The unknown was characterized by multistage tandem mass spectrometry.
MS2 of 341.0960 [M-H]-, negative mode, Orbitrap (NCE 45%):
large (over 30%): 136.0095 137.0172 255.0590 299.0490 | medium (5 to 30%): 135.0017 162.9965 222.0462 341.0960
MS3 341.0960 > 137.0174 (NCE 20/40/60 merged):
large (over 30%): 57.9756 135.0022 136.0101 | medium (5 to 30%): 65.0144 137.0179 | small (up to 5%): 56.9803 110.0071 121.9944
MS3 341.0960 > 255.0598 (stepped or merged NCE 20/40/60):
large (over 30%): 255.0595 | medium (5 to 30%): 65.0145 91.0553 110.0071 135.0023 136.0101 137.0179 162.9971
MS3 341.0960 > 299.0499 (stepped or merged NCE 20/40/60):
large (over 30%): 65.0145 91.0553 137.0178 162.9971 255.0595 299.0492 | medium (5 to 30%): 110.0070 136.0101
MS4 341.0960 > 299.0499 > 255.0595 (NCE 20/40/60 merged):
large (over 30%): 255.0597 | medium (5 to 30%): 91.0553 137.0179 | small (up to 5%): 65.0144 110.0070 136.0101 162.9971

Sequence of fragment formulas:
C18H17N2O3S- -(C12H12O3)-> C6H5N2S-
C18H17N2O3S- -(C4H6O2)-> C14H11N2OS-
C18H17N2O3S- -(C3H6)-> C15H11N2O3S- -(CO2)-> C14H11N2OS-
FORMULA: C18H18N2O3S
NAME: isopropyl 4-cyano-3-methyl-5-[(phenylacetyl)amino]-2-thiophenecarboxylate
SMILES: Cc1c(C(=O)OC(C)C)sc(NC(=O)Cc2ccccc2)c1C#N
